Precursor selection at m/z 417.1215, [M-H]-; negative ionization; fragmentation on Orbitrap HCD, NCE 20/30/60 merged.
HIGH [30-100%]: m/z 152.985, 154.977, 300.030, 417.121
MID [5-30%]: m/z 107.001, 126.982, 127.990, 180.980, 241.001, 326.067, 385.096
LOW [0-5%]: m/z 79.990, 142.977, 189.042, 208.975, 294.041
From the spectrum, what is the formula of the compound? C21H23ClN2O5
Can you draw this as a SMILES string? COC(=O)C(Cc1ccccc1)NC(=O)c1cnc(OC2CCOCC2)c(Cl)c1
